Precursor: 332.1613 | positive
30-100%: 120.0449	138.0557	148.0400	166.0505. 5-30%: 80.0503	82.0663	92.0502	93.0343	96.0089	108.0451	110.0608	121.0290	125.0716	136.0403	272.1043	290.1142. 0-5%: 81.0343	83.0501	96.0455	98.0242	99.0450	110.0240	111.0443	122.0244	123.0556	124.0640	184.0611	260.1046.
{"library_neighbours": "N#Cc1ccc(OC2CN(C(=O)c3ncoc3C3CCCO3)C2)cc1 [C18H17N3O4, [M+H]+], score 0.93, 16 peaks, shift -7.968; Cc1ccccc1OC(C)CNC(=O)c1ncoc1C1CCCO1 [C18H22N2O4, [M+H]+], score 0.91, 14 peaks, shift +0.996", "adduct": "[M+H]+", "formula": "C17H21N3O4", "fragments": "166.0505 C8H8NO3+, 148.0400 C8H6NO2+, 120.0449 C7H6NO+", "groups": "amide, pyridine", "smiles": "CC(C)Oc1cc(CNC(=O)c2ncoc2C2CCCO2)ccn1", "instrument": "Bruker timsTOF Pro 2", "collision_energy": "40 eV", "ccs": "180.7"}
